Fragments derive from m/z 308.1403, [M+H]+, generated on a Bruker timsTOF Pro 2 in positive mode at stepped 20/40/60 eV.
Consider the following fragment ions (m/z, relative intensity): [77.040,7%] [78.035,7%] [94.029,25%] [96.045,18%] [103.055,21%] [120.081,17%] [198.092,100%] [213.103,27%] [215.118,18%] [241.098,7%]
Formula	C18H17N3O2
Smiles	O=C(NC(Cn1ccccc1=O)c1ccccc1)c1ccc[nH]1
